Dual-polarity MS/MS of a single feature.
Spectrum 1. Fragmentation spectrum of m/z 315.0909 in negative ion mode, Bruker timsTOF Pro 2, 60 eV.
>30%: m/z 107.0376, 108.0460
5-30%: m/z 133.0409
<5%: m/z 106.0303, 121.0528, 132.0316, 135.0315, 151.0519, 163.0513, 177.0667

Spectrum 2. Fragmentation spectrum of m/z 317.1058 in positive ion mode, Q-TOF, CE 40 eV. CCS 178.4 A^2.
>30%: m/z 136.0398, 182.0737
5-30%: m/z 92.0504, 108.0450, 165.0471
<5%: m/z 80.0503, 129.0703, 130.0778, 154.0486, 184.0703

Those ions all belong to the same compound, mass 316.0982 from 315.0909 as [M-H]-, 316.0985 from 317.1058 as [M+H]+.
formula: C17H17ClN2O2
fragments: from the [M-H]- precursor, 163.0513 C8H7N2O2-; 151.0519 C7H7N2O2-; 133.0409 C7H5N2O-; 108.0460 C6H6NO-
smiles: Cc1cncc(C(=O)N2CCC(c3cccc(Cl)c3)C2)c1O
